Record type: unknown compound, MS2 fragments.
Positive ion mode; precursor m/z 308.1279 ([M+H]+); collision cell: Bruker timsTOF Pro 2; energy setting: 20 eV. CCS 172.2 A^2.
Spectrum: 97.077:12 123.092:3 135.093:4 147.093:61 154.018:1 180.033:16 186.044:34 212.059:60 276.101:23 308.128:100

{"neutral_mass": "307.1200", "precursor_ion": "C14H19ClN5O+", "neutral_losses": "CH4O (methanol) to 276.101", "formula": "C14H18ClN5O", "smiles": "COC1CC(c2nc(C)c(C)[nH]2)N(c2ncc(Cl)cn2)C1"}
